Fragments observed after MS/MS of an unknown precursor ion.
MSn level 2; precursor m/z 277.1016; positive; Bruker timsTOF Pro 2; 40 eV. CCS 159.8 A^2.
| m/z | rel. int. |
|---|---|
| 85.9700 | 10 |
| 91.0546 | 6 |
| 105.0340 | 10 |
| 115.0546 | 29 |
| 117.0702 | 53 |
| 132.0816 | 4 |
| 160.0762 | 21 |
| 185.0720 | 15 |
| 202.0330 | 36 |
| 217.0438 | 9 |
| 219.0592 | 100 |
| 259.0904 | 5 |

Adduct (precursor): [M+H]+. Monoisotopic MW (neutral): 276.0932. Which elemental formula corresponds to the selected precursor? C14H17N2O2S+. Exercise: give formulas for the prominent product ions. 219.0592 C11H11N2OS+; 202.0330 C11H8NOS+; 185.0720 C11H9N2O+. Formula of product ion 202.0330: C11H8NOS+. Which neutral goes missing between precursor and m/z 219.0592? C3H6O. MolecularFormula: C14H16N2O2S. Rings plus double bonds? 8. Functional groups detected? alcohol; thioether; benzene ring; pyrimidine. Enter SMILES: Cc1c(-c2ccccc2)[nH]c(SCCCO)nc1=O.
